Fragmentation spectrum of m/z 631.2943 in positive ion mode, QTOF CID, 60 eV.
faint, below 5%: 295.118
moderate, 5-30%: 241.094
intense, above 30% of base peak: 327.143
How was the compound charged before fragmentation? [2M+Na]+
Which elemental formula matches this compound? C15H20N4O3
Precursor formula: C30H40N8NaO6+
